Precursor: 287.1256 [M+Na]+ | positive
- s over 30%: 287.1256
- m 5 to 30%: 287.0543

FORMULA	C15H20O4
INSTRUMENT	Orbitrap ID-X
COLLISION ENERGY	NCE 30%
